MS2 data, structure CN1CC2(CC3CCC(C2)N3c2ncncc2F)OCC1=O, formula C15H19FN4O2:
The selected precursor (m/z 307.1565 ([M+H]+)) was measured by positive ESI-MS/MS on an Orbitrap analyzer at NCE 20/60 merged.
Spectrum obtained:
low: 136.1120 [C9H14N+]	98.0599 [C5H8NO+]	44.0494 [C2H6N+]	79.0541 [C6H7+]	67.0541 [C5H7+]. mid: 114.0461 [C4H5FN3+]	105.0697 [C8H9+]	126.0549 [C6H8NO2+]	180.0931 [C9H11FN3+]. high: 307.1565 [C15H20FN4O2+].
